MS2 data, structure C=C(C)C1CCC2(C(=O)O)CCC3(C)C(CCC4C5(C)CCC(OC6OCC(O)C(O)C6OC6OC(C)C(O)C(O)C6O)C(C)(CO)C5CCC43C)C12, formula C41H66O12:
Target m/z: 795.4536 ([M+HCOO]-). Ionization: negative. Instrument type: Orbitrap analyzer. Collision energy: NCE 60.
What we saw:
59.013, 999;
71.013, 259;
85.029, 211;
89.024, 367;
101.024, 230;
471.346, 693
